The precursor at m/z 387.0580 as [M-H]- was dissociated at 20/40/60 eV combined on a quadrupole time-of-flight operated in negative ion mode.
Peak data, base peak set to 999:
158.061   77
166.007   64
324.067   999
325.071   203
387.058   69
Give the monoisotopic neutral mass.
388.0648
Formulas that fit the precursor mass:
C19H17ClN2O3S (+1.1 ppm), C12H20O12S (-5.9 ppm), C11H18ClFN4O6S (+8.5 ppm); 212 CHNOPSFCl formulas within 10 ppm
Based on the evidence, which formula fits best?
C19H17ClN2O3S
Elucidated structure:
Cc1nc(-c2ccco2)ccc1C(=O)Nc1ccc(Cl)c(CS(C)=O)c1
